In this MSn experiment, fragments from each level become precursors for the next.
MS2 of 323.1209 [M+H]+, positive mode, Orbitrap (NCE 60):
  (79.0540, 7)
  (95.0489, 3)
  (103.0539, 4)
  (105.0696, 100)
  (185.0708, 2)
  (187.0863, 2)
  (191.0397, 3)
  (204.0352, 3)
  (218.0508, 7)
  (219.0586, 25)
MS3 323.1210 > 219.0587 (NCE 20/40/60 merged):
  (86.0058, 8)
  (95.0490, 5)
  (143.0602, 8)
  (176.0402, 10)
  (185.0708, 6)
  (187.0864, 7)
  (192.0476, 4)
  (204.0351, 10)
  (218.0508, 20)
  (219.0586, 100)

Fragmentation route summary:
C19H19N2OS+ -(C8H8)-> C11H11N2OS+
State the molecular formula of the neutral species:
C19H18N2OS
Proposed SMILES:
COc1ccc(-c2ccc(SCc3ccccc3C)nn2)cc1
